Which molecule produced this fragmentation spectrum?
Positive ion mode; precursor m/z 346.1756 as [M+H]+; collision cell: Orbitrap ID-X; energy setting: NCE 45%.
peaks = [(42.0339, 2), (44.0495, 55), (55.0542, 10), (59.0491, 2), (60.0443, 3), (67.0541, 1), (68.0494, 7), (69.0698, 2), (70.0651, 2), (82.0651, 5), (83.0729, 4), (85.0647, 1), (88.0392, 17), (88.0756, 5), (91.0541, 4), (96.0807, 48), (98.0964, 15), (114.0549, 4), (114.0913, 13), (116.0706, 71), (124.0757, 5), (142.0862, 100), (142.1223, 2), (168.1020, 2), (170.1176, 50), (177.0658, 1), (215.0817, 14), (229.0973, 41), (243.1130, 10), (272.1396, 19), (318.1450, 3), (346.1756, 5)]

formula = C18H23N3O4
smiles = O(CC)C(=O)CN1CCC(N2CC(=O)N(c3ccccc3)C2=O)CC1
